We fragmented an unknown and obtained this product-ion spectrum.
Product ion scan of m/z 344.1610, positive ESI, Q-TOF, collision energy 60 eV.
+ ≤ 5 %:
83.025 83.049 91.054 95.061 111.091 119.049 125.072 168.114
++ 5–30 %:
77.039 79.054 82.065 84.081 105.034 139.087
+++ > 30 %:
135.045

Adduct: [M+H]+
Formula: C18H21N3O4
Smiles: Cc1noc(C2CCCN(C(=O)CCc3ccc4c(c3)OCO4)C2)n1
